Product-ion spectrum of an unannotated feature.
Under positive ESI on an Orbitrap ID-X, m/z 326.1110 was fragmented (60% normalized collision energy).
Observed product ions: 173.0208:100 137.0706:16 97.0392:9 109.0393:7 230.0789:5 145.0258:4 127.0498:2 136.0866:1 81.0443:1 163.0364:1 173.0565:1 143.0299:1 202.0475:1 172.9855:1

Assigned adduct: [M+H]+. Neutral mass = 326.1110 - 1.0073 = 325.1037 Da.
Mass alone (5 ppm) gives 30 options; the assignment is C15H14F3N3O2, error -0.3 ppm, RDBE 9.
Breaking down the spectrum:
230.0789 C11H11F3NO+, loss of C4H4N2O
173.0208 C8H4F3O+, loss of C7H11N3O
145.0258 C7H4F3+, loss of C8H11N3O2
137.0706 C7H9N2O+, loss of C8H6F3NO
109.0393 C5H5N2O+, loss of C10H10F3NO
97.0392 C4H5N2O+, loss of C11H10F3NO
Record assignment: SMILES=O=C(NCCCn1ncccc1=O)c1ccc(C(F)(F)F)cc1; formula=C15H14F3N3O2
